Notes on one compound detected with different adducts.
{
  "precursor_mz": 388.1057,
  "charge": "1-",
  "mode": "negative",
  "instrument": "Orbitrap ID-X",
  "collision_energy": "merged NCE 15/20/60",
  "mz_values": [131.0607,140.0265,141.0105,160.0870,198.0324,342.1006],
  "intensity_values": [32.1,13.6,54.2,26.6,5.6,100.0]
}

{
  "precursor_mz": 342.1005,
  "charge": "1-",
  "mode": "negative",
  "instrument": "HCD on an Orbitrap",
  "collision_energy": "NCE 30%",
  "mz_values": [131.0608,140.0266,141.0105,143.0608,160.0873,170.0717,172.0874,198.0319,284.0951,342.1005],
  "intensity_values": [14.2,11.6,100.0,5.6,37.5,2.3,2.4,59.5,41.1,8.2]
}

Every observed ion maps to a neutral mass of 343.1075 from 388.1057 as [M+HCOO]-, 343.1078 from 342.1005 as [M-H]-.
Molecular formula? C18H18ClN3O2
Note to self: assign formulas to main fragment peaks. from the [M+HCOO]- precursor, 342.1006 C18H17ClN3O2-, 160.0870 C9H10N3-, 141.0105 C7H6ClO-, 140.0265 C7H7ClN-, 131.0607 C8H7N2-
SMILES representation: Cc1cc(Cl)ccc1OCC(=O)NCCc1nc2ccccc2[nH]1
